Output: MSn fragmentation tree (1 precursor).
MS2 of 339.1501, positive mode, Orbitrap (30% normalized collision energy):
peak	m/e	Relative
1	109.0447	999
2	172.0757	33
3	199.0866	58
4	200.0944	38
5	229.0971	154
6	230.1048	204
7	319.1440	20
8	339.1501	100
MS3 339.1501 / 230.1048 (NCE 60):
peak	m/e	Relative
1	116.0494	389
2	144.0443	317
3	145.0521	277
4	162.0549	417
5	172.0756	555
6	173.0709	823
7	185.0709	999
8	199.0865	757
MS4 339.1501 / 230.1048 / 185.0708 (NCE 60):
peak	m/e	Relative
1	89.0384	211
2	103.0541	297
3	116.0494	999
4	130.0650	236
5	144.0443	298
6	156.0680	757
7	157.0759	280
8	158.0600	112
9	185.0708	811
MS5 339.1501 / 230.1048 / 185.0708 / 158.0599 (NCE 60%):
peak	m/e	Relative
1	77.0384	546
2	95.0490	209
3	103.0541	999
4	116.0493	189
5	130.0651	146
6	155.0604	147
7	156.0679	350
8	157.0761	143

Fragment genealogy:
C20H20FN2O2+, minus C7H6F gives C13H14N2O2+, minus C2H5O gives C11H9N2O+, minus CHN gives C10H8NO+
1. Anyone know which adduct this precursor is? [M+H]+
2. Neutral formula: C20H19FN2O2
3. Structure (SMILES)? Fc1ccc(COc2cccc3ccc(N4CCOCC4)nc23)cc1
